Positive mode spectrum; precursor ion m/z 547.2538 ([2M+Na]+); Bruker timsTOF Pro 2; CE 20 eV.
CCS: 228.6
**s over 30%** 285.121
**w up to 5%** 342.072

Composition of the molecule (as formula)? C14H18N2O3. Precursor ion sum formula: C28H36N4NaO6+. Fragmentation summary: 285.121 C14H18N2NaO3+.
